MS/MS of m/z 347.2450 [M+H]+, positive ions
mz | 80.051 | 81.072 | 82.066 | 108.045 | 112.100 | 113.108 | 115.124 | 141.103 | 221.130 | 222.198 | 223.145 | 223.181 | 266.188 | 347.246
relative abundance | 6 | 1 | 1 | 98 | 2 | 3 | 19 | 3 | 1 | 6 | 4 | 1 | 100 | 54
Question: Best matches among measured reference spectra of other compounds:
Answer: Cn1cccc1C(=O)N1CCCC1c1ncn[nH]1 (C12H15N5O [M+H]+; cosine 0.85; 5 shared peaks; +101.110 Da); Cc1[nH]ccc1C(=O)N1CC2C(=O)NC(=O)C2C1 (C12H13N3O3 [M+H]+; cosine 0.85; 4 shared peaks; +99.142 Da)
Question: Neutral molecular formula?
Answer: C19H30N4O2
Question: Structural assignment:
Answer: CCN1CCN(C(=O)CC2CCN(C(=O)c3cccn3C)CC2)CC1
Question: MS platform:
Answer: Bruker timsTOF Pro 2
Question: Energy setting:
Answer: 20/40/60 eV combined
Question: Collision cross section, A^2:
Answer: 177.2
